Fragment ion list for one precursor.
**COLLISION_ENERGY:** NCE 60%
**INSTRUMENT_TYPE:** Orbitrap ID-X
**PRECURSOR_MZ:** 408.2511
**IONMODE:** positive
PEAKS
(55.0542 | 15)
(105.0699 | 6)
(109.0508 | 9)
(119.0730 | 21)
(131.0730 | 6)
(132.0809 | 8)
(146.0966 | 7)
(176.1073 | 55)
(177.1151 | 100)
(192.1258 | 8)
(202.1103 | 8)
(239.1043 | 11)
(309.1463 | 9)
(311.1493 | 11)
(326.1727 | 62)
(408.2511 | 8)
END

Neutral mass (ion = [M+H]+): 408.2511 - 1.0073 = 407.2438 Da.
At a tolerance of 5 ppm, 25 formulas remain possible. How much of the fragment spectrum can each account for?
C24H32F3NO +0.6 ppm, 93%
C22H29N7O +1.1 ppm, 100%
C19H30FN7O2 -1.7 ppm, 72%
m/z 192.1258 fits C11H16N2O+ from C22H29N7O but has no sub-formula in C24H32F3NO.
Assigned: C22H29N7O; ppm error +1.1; rings + double bonds 12.
Working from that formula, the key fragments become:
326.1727 C16H20N7O+, loss of C6H10
311.1493 C15H17N7O+, loss of C7H13
239.1043 C12H11N6+, loss of C10H19NO
177.1151 C11H15NO+, loss of C11H15N6
176.1073 C11H14NO+, loss of C11H16N6
119.0730 C8H9N+, loss of C14H21N6O
55.0542 C4H7+, loss of C18H23N7O
Pieces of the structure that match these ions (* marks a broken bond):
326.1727 *Nc1nc(Nc2ccc(N3CCOCC3)cc2C)nc2nc[nH]c12
311.1493 *Nc1nc(Nc2ccc(N3CCOCC3)cc2*)nc2nc[nH]c12
239.1043 *Nc1nc(Nc2ccc(*)cc2C)nc2nc[nH]c12
177.1151 *c1ccc(N2CCOCC2)cc1C
Compound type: Oxazinanes / Morpholines
Answer: C22H29N7O, c1(NC2CCCCC2)nc(Nc2ccc(N3CCOCC3)cc2C)nc2nc[nH]c12
